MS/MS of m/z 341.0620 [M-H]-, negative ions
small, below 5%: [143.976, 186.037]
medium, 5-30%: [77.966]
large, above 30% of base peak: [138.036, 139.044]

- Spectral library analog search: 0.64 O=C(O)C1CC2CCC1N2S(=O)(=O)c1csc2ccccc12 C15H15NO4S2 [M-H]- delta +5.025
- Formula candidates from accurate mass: C14H21ClF2OS2 (+0.7 ppm), C14H15FN2O5S (+2.1 ppm), C7H18ClF3N6S2 (+5.2 ppm), C10H8F6N6O (+8.5 ppm); 116 CHNOPSFCl formulas within 10 ppm
- Which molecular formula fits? C14H15FN2O5S
- Fragment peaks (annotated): 143.976 C4H2NO3S-; 138.036 C7H5FNO-; 77.966 NO2S-
- Ring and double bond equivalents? 8
- Propose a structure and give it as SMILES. COc1ccc(N(C)C(=O)c2cc(S(N)(=O)=O)oc2C)cc1F
- Which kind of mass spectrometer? Bruker timsTOF Pro 2
- Collision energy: 60 eV
- Collision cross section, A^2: 173.2
